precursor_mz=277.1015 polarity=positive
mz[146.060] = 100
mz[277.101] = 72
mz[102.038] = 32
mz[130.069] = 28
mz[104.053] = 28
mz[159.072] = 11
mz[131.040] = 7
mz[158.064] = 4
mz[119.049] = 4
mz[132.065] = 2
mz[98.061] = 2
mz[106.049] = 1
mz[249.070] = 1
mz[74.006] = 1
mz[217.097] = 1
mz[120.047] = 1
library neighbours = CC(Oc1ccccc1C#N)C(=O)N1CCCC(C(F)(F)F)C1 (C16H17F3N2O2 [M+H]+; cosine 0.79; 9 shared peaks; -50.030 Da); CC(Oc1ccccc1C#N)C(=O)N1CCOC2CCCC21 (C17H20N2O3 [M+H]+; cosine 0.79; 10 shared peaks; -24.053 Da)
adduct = [M+H]+
neutral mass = 276.0932
formula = C14H16N2O2S
precursor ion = C14H17N2O2S+
fragments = 159.072 C7H13NOS+, 146.060 C9H8NO+, 130.069 C6H12NS+, 104.053 C4H10NS+, 102.038 C4H8NS+
rdbe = 8
groups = amide; nitrile; thioether; benzene ring
smiles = CC(Oc1ccccc1C#N)C(=O)N1CCSCC1
instrument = Bruker timsTOF Pro 2
collision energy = 20 eV
ccs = 158.5
